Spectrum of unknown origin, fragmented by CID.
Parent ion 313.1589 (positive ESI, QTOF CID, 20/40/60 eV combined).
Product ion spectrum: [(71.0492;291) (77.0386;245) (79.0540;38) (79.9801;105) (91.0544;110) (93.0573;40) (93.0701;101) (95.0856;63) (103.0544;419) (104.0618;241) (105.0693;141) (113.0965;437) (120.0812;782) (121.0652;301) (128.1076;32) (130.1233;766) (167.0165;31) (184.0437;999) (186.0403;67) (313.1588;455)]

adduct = [M+H]+
formula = C15H24N2O3S
smiles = O1CCCC1C(CC)NC(C)c1ccc(S(N)(=O)=O)cc1
